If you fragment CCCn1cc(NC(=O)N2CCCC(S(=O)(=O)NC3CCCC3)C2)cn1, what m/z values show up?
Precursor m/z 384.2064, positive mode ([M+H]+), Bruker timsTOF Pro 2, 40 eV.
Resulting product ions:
84.0812 / 80% <C5H10N+>
86.0968 / 3% <C5H12N+>
110.0352 / 52% <C4H4N3O+>
127.0870 / 6% <C6H11N2O+>
152.0820 / 100% <C7H10N3O+>
191.0488 / 38% <C6H11N2O3S+>
235.1558 / 5% <C12H19N4O+>
299.1174 / 3% <C12H19N4O3S+>
